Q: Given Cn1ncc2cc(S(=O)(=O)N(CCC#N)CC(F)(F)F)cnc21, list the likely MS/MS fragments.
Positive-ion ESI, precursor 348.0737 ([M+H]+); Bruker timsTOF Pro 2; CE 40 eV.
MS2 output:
198.0151 4
196.0183 40
160.0624 19
148.0509 24
132.0563 100
120.0563 5
105.0447 2
Collision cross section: 166.1
